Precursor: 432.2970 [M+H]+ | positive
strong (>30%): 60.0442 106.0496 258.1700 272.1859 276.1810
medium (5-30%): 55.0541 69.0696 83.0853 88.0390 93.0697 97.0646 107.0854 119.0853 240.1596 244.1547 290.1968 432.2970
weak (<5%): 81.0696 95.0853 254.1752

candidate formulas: C14H39FN9O3P (-0.1 ppm), C17H38N9O2P (+2.6 ppm), C22H41NO7 (+3.3 ppm), C21H42N3O4P (-3.6 ppm), C22H42ClN3O3 (-4.0 ppm); 16 CHNOPSFCl formulas within 5 ppm
formula: C22H41NO7
precursor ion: C22H42NO7+
class: Carboxylic acids and derivatives / Amino acids, peptides, and analogues
smiles: C(C)(CC)CCC(O)CC(=O)OC(CCCCC(C)C)CC(=O)NC(CO)C(=O)O
instrument: Orbitrap ID-X
collision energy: NCE 15/20/60 merged
